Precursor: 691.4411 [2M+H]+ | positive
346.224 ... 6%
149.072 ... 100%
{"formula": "C18H27N5O2", "groups": "amide, tertiary amine, pyridine, piperidine, pyrrolidine", "smiles": "CN(C)c1ccc(C(=O)N2CCC(N3CCCC3C(N)=O)CC2)cn1", "instrument": "Bruker timsTOF Pro 2", "collision_energy": "60 eV", "ccs": "256.2"}
